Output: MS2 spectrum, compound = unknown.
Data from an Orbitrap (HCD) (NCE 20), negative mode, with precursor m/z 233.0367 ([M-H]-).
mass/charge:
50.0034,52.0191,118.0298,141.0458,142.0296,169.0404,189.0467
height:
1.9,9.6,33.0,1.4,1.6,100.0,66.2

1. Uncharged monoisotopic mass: 234.0441
2. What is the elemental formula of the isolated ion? C11H6FN2O3-
3. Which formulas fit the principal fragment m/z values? 189.0467 C10H6FN2O-; 169.0404 C10H5N2O-
4. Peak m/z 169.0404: C10H5N2O-
5. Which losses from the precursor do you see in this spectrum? CO2 (carbon dioxide) to 189.0467
6. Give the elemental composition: C11H7FN2O3
7. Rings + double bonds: 9
8. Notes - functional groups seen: carboxylic acid, benzene ring, aryl fluoride
9. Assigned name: 1-(2-FLUOROPHENYL)-6-OXO-1,6-DIHYDROPYRIDAZINE-3-CARBOXYLIC ACID
10. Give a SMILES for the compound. O=C(O)c1ccc(=O)n(-c2ccccc2F)n1
